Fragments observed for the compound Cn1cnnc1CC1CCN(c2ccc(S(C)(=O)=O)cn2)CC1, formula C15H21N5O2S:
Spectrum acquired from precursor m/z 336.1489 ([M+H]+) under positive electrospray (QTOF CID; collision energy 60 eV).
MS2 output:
97.064 35
98.071 17
106.053 12
107.061 21
110.072 80
119.061 11
122.072 13
124.088 12
133.077 15
134.073 22
136.088 100
150.103 30
158.084 16
159.092 22
164.119 40
185.038 14
